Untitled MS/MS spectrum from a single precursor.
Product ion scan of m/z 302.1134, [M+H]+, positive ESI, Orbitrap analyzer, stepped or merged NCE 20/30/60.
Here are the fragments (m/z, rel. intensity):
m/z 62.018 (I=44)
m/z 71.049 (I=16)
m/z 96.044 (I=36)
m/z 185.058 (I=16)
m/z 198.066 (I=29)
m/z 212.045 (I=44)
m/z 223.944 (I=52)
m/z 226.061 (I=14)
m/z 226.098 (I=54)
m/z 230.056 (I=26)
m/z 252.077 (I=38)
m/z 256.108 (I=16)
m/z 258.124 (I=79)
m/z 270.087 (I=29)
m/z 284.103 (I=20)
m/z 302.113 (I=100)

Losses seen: H2O (water) to 284.103, CH4O (methanol) to 270.087, CO2 (carbon dioxide) to 258.124. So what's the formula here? C15H15N3O4. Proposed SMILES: c1c(C(=O)O)n(CCCOC)c2nc3ccccn3c(=O)c12.
